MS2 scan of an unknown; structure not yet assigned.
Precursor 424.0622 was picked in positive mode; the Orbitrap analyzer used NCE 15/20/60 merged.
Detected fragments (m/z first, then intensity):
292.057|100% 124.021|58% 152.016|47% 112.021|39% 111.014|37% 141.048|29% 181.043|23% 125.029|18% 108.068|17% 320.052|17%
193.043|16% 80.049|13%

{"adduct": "[M+H]+", "formula": "C17H17N3O6S2", "smiles": "c1cnccc1SCC(=O)NC1C(=O)N2C(C(=O)O)=C(COC(C)=O)CSC12", "name": "cephapirin"}
